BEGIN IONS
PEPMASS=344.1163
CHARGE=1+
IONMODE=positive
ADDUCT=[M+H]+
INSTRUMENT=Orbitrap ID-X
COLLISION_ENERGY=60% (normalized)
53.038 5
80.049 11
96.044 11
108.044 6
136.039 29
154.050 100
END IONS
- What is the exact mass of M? 343.1088
- What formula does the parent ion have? C18H19ClN3O2+
- Neutral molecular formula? C18H18ClN3O2
- Unsaturation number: 11
- What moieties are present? amide, aniline nitrogen, benzene ring, pyridine, aryl chloride
- Structure, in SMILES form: Cn1cccc(C(=O)N2CCN(C3CC3)c3ccc(Cl)cc32)c1=O
